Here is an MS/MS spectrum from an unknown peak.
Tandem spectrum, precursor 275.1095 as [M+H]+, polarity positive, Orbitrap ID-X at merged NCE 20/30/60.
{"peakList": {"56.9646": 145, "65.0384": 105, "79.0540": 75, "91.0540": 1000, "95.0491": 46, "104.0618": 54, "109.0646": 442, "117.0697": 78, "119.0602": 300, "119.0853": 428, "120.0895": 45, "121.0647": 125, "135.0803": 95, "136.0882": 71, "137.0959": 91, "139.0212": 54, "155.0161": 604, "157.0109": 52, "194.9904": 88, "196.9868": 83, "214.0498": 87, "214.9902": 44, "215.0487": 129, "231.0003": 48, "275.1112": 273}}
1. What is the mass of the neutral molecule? 274.1028
2. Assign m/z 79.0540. C6H7+
3. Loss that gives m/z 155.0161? C9H12
4. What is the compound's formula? C16H18O2S
5. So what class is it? Benzene and substituted derivatives / Toluenes
6. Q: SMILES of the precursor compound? Cc1ccc(S(=O)(=O)c2c(C)cc(C)cc2C)cc1
